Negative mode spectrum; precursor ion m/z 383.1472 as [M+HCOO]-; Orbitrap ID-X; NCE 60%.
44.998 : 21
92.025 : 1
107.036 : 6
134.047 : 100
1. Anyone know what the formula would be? C17H18N6O2
2. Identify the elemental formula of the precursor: C18H19N6O4-
3. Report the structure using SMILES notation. Nc1ncnc2c1ncn2CCC(=O)NC1COc2ccccc2C1
